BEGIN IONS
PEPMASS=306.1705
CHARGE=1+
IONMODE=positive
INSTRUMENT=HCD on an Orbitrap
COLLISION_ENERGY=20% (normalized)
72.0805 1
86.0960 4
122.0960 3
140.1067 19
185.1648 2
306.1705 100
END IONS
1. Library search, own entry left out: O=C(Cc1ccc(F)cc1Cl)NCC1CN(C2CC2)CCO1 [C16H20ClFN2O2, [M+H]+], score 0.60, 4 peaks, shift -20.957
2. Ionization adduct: [M+H]+
3. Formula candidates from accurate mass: C17H23NO4 (+1.7 ppm), C15H25F2NOS (+2.4 ppm), C18H19N5 (-2.7 ppm); 8 CHNOPSFCl formulas within 5 ppm
4. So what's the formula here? C17H23NO4
5. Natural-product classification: Alkaloids; Ornithine alkaloids; Tropane alkaloids
6. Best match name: anisodamine
7. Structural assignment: CN1C2CC(OC(=O)C(CO)c3ccccc3)CC1C(O)C2
8. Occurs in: Hyoscyamus albus, Anisodus tanguticus and others
